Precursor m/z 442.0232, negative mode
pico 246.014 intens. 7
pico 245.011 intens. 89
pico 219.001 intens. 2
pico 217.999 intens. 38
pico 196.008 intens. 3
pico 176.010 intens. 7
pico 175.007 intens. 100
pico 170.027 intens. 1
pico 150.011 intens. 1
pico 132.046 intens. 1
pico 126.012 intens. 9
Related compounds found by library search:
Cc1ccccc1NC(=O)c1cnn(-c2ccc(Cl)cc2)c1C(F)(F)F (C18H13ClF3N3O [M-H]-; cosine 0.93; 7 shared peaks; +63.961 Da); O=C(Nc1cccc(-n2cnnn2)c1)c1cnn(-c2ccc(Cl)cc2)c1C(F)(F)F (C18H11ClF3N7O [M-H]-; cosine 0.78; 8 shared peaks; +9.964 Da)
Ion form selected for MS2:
[M-H]-
Formula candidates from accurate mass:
C17H11F2NO11 (+1.0 ppm), C14H12ClFN7O5P (-1.2 ppm), C18H13ClF3N3O3S (-3.0 ppm), C21H7ClFN7O2 (-6.6 ppm); 332 CHNOPSFCl formulas within 10 ppm
Which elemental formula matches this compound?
C18H13ClF3N3O3S
Major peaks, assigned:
245.011 C10H5ClF3N2-, 175.007 C9H4ClN2-
What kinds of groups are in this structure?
amide; sulfone; benzene ring; pyrazole; trifluoromethyl; aryl chloride
Annotated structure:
CS(=O)(=O)c1ccc(NC(=O)c2cnn(-c3ccc(Cl)cc3)c2C(F)(F)F)cc1
Name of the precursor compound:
1-(4-chlorophenyl)-N-(4-methanesulfonylphenyl)-5-(trifluoromethyl)-1H-pyrazole-4-carboxamide
Which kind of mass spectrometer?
Bruker timsTOF Pro 2
Collision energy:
40 eV
CCS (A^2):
202.9
